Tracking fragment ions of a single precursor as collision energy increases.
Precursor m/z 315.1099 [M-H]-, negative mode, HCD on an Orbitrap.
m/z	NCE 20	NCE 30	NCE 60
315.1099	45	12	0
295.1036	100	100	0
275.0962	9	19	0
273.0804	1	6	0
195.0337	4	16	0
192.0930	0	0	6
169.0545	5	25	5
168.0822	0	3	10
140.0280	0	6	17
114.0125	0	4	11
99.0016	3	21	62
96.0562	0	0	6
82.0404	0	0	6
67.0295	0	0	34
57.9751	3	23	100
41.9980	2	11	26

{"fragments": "295.1036 C13H16FN4OS-, 275.0962 C13H15N4OS-, 195.0337 C7H7N4OS-, 169.0545 C6H9N4S-, 140.0280 C5H6N3S-, 114.0125 C3H4N3S-, 99.0016 C3H3N2S-, 67.0295 C3H3N2-", "formula": "C13H18F2N4OS", "smiles": "Cc1nnc(N2CC(NC(=O)C3CCC(F)(F)CC3)C2)s1", "name": "4,4-Difluoro-N-[1-(5-methyl-1,3,4-thiadiazol-2-yl)azetidin-3-yl]cyclohexane-1-carboxamide"}
